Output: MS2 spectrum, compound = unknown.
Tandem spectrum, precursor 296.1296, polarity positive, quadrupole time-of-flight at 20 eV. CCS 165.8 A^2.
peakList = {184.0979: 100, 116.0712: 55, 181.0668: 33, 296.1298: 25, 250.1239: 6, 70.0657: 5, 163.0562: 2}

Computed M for [M+H]+: 296.1296 - 1.0073 = 295.1223
27 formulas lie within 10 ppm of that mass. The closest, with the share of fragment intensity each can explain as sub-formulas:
C15H18FNO4 +1.1 ppm, 100%
C12H19F2NO5 -2.7 ppm, 100%
C8H15F2N7O3 +6.4 ppm, 100%
C15H21NO3S -6.4 ppm, 100%
C12H18N5O2P +8.5 ppm, 100%
Fragment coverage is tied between C15H18FNO4 and C12H19F2NO5; the assignment is C15H18FNO4 (+1.1 ppm, RDBE 7).
Observed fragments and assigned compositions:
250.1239 C14H17FNO2+, loss of formic acid (or H2O + CO) (CH2O2)
181.0668 C10H10FO2+, loss of C5H9NO2
116.0712 C5H10NO2+, loss of C10H9FO2
70.0657 C4H8N+, loss of C11H11FO4; pyrrolinium (proline/pyrrolidine immonium)
Possible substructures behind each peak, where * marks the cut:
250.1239 *C1CCCN1C(=O)CCCOc1ccccc1F
181.0668 *C(=O)CCCOc1ccccc1F
116.0712 *N1CCCC1C(=O)O
70.0657 *C1CCCN1*
Best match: O(CCCC(=O)N1CCCC1C(=O)O)c1ccccc1F [C15H18FNO4]
